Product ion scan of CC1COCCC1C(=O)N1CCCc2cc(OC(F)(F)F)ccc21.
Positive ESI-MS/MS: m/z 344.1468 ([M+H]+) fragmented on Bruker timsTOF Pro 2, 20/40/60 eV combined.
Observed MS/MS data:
BEGIN PEAKS
99.081 0.16 <C6H11O+>
190.049 0.08
216.028 0.21 <C9H5F3NO2+>
216.064 0.14
244.059 0.14 <C11H9F3NO2+>
326.137 0.08 <C17H19F3NO2+>
344.147 1.00 <C17H21F3NO3+>
END PEAKS
